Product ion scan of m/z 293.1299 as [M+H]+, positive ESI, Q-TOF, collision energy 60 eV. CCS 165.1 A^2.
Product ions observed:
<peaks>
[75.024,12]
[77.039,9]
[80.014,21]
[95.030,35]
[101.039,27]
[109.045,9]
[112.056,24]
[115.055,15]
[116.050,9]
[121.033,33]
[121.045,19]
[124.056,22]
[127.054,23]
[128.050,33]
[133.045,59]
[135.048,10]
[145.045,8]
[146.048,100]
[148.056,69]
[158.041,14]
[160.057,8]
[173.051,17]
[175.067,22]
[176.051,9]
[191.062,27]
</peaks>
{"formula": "C15H17FN2O3", "name": "2-(3-ethoxy-2-hydroxypropyl)-6-(2-fluorophenyl)-2,3-dihydropyridazin-3-one", "smiles": "c1cccc(F)c1-c1ccc(=O)n(CC(O)COCC)n1"}
